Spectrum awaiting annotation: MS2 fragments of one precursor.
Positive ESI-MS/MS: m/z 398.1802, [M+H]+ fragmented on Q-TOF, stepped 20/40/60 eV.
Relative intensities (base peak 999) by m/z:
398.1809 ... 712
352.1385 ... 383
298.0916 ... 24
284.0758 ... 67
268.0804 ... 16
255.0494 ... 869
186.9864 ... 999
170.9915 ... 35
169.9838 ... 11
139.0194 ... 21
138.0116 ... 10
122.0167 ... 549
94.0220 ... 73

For [M+H]+ the neutral molecule weighs 398.1802 - 1.0073 = 397.1729.
Accurate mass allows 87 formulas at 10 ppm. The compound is C20H28FNO4S (+1.6 ppm, 7 rings plus double bonds).
Major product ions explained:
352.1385 C18H23FNO3S+, loss of ethanol (C2H6O)
284.0758 C13H15FNO3S+, loss of C7H14O
255.0494 C12H12FO3S+, loss of C8H17NO
186.9864 C7H4FO3S+, loss of C13H25NO
170.9915 C7H4FO2S+, loss of C13H25NO2
122.0167 C7H3FO+, loss of C13H26NO3S
94.0220 C6H3F+, loss of C14H26NO4S
Substructure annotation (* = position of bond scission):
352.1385 *CC1CCCN(C(=O)c2cc(S(=O)(=O)C3CCCC3)ccc2F)C1
255.0494 *C(=O)c1cc(S(=O)(=O)C2CCCC2)ccc1F
186.9864 *C(=O)c1cc(S(*)(=O)=O)ccc1F
122.0167 *C(=O)c1cc(*)ccc1F
The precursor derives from 1-[5-(cyclopentanesulfonyl)-2-fluorobenzoyl]-3-(ethoxymethyl)piperidine (C20H28FNO4S), SMILES c1cc(S(=O)(=O)C2CCCC2)cc(C(=O)N2CCCC(COCC)C2)c1F.
